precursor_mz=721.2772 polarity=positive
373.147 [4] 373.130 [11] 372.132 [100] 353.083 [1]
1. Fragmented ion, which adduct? [2M+Na]+
2. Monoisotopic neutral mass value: 349.1438
3. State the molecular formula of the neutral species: C17H20FN3O4
4. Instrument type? Bruker timsTOF Pro 2
5. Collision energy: 20 eV
6. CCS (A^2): 261.1
